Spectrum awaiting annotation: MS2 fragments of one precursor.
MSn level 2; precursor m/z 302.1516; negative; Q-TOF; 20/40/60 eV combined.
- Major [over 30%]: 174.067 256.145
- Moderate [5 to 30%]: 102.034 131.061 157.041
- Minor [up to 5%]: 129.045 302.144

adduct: [M+HCOO]-
formula: C15H19N3O
smiles: C=CCC(CC)NC(=O)NCc1cccc(C#N)c1
